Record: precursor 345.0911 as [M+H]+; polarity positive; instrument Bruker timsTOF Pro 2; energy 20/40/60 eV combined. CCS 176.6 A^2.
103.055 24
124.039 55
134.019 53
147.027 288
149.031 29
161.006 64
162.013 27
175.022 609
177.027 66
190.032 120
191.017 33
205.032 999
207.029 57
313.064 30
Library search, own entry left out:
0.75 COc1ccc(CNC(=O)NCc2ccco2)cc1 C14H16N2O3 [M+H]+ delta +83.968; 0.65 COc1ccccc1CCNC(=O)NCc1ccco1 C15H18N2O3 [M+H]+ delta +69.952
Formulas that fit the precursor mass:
C17H16N2O4S (+2.2 ppm), C15H21O5PS (-2.6 ppm), C22H13FO3 (-3.0 ppm); 102 CHNOPSFCl formulas within 10 ppm
Molecular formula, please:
C17H16N2O4S
Assign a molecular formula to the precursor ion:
C17H17N2O4S+
Present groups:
ester; amide; methoxy; benzene ring; thiophene
Resolved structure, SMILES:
COC(=O)c1sc2ccccc2c1CNC(=O)Cc1cc(C)on1
